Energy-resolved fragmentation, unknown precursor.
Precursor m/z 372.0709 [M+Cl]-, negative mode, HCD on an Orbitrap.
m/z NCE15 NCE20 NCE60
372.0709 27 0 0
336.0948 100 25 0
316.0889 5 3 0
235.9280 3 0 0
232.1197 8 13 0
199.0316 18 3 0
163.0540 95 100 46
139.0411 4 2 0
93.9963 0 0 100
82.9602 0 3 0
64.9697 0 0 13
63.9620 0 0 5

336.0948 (C11H16F2N5O3S-) is most intense at low collision energy but is overtaken by 93.9963 (CH4NO2S-) at high collision energy.
Fragment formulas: 336.0948 C11H16F2N5O3S-; 163.0540 C5H11N2O2S-; 93.9963 CH4NO2S-; 64.9697 HO2S-. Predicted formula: C11H17F2N5O3S. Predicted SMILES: CNS(=O)(=O)C1CCN(C(=O)Nc2cnn(C)c2C(F)F)C1. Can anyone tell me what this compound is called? N-[5-(difluoromethyl)-1-methyl-1H-pyrazol-4-yl]-3-(methylsulfamoyl)pyrrolidine-1-carboxamide.
